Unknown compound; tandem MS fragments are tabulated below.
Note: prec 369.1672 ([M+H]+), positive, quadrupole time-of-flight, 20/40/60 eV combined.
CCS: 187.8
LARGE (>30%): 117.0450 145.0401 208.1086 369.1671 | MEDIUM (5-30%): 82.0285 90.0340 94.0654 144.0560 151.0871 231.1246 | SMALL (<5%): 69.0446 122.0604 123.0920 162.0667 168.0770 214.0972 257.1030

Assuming [M+H]+, what neutral mass results? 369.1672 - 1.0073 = 368.1599 Da.
Of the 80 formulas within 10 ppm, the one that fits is C18H20N6O3 (+0.6 ppm, RDBE 12).
Consistent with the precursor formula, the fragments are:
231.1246 C12H15N4O+, loss of C6H6N2O2
208.1086 C10H14N3O2+, loss of C8H7N3O
168.0770 C7H10N3O2+, loss of C11H11N3O
145.0401 C8H5N2O+, loss of C10H16N4O2
144.0560 C8H6N3+, loss of C10H15N3O3
117.0450 C7H5N2+, loss of C11H16N4O3
82.0285 C4H4NO+, loss of C14H17N5O2
The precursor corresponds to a C18H20N6O3 species with structure Cn1c(N2CCC(NC(=O)c3cc4cccn4cn3)C2)cc(=O)n(C)c1=O.
Stereochemistry: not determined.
